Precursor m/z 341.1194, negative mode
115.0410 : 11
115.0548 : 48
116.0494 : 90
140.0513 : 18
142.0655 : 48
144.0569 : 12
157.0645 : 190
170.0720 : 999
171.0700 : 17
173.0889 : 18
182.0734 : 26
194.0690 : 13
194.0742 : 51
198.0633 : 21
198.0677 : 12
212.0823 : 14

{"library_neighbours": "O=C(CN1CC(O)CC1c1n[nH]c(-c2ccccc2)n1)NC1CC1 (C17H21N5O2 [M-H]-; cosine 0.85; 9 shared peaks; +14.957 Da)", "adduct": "[M-H]-", "neutral_mass": "342.1263", "candidate_formulas": "C16H18N6OS (+1.2 ppm), C15H22F4O2S (-2.9 ppm), C11H13F3N10 (-2.9 ppm), C14H25Cl2FN2O2 (-3.0 ppm), C18H19ClN4O (+5.7 ppm); 71 CHNOPSFCl formulas within 10 ppm", "formula": "C16H18N6OS", "groups": "alcohol; benzene ring; pyrrolidine", "smiles": "CCc1nsc(N2CC(O)CC2c2n[nH]c(-c3ccccc3)n2)n1", "instrument": "Bruker timsTOF Pro 2", "collision_energy": "60 eV", "ccs": "206.4"}
